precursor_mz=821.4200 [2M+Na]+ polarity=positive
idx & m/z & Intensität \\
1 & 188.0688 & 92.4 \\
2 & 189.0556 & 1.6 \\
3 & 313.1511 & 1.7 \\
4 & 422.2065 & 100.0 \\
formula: C22H29N3O4
fragments: 188.0688 C9H11NNaO2+
smiles: CCOc1ccccc1N1CCN(C(=O)C(C)(O)Cn2ccc(C)cc2=O)CC1
instrument: Bruker timsTOF Pro 2
collision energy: 60 eV
ccs: 276.4
